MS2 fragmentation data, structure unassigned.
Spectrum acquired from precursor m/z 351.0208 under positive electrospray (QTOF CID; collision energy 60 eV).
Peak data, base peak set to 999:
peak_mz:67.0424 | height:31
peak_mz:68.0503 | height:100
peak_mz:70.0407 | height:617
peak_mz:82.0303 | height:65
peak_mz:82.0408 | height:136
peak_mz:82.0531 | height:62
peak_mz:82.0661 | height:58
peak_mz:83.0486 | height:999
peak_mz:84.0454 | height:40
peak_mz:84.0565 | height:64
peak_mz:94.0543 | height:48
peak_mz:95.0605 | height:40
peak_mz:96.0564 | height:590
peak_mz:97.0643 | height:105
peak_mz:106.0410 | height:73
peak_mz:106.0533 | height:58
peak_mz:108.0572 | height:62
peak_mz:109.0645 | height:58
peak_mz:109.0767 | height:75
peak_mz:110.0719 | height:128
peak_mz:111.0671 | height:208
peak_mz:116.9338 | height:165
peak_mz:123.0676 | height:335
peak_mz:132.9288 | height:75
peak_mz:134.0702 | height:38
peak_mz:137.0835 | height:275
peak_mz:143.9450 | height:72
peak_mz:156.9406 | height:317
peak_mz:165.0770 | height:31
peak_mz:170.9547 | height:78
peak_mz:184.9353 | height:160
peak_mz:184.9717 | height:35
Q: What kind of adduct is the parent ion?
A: [M+H]+
Q: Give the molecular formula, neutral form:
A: C12H11BrN6O2
Q: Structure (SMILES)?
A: CN1Cc2nncn2CC1c1nc(-c2ccc(Br)o2)no1
